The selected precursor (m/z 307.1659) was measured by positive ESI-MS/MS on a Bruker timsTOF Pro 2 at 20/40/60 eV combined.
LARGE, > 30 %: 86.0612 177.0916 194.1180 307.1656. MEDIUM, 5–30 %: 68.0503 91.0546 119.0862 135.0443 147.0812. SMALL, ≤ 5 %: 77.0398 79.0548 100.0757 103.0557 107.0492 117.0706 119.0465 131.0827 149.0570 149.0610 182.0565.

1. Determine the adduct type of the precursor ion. [M+H]+
2. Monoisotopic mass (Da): 306.1580
3. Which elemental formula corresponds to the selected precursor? C16H23N2O4+
4. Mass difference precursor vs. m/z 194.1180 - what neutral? C5H7NO2
5. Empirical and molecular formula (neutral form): C16H22N2O4
6. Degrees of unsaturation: 7
7. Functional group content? amide, alcohol, secondary amine, benzene ring, pyrrolidine
8. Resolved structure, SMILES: c12cc(C(C)(C)CNC(=O)C3CC(O)CN3)ccc1OCO2
